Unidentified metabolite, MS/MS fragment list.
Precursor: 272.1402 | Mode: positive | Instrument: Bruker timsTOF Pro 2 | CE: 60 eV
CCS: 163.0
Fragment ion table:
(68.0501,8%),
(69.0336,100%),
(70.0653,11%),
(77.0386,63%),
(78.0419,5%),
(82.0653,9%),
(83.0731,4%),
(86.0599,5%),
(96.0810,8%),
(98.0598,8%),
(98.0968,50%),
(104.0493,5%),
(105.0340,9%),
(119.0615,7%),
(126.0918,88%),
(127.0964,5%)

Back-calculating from [M+H]+, 272.1402 - 1.0073 yields a neutral mass of 271.1329 Da.
18 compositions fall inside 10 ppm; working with C15H17N3O2 (+3.1 ppm; RDBE 9).
Working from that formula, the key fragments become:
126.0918 C7H12NO+, loss of C8H6N2O
98.0968 C6H12N+, loss of C9H6N2O2
77.0386 C6H5+, loss of C9H13N3O2; phenyl
70.0653 C4H8N+, loss of C11H10N2O2; pyrrolinium (proline/pyrrolidine immonium)
69.0336 C4H5O+, loss of C11H13N3O
The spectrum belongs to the C15H17N3O2 compound CCC(c1nnc(-c2ccccc2)o1)N1CCCC1=O.
